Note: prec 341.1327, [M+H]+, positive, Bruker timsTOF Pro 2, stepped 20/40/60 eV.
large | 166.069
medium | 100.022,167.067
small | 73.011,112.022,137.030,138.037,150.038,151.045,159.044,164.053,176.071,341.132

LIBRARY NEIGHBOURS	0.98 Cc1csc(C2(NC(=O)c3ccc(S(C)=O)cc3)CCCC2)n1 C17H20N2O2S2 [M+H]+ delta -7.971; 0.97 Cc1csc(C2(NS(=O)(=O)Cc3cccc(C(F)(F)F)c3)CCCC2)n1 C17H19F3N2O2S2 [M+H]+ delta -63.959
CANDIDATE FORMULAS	C14H23F2O5P (+0.9 ppm), C19H20N2O2S (+2.6 ppm), C17H22FO4P (+4.3 ppm), C10H19F2N6O3P (+8.8 ppm), C13H25ClN2O4S (+9.0 ppm); 71 CHNOPSFCl formulas within 10 ppm
FORMULA	C19H20N2O2S
SMILES	Cc1csc(C2(NC(=O)c3oc4ccccc4c3C)CCCC2)n1
NAME	3-methyl-N-[1-(4-methyl-1,3-thiazol-2-yl)cyclopentyl]-1-benzofuran-2-carboxamide
